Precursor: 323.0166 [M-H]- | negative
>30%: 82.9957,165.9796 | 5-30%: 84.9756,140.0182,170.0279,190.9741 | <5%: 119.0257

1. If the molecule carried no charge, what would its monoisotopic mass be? 324.0238
2. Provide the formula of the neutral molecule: C13H12N2O4S2
3. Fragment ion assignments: 190.9741 C8H3N2S2-, 165.9796 C7H4NS2-, 82.9957 C4H3S-
4. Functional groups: carboxylic acid; amide; morpholine; thiophene; thiazole
5. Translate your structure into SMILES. O=C(O)C1COCCN1C(=O)c1csc(-c2cccs2)n1
6. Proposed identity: 4-[2-(thiophen-2-yl)-1,3-thiazole-4-carbonyl]morpholine-3-carboxylic acid
7. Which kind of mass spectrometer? Bruker timsTOF Pro 2
8. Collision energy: 60 eV
9. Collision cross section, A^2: 242.3
